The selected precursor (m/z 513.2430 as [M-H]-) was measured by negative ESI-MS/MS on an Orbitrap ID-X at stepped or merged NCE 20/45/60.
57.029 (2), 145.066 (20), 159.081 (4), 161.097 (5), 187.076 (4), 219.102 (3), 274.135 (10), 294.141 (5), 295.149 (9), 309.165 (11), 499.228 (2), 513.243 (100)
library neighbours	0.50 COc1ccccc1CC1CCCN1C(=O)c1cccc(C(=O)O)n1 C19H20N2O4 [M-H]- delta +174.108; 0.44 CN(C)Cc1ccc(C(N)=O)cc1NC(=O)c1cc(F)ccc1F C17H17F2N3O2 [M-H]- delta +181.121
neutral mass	514.2519
formula	C33H35FO4
rdbe	16
groups	carboxylic acid, methoxy, benzene ring, aryl fluoride
smiles	COc1ccc(F)c(-c2ccc(COc3cccc(C(CC(=O)O)C4CC4)c3)cc2C2=CCCC2(C)C)c1
